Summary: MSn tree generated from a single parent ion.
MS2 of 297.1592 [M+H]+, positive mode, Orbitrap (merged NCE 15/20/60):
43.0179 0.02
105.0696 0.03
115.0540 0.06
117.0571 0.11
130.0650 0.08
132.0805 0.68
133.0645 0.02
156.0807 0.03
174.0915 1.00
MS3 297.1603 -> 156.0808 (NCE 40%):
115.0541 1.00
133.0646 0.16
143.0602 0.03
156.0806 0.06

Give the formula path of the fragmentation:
C18H21N2O2+ -(C7H11NO2)-> C11H10N+
FORMULA	C18H20N2O2
SMILES	CC(=O)N1CCC(NCc2cccc(O)c2)c2ccccc21
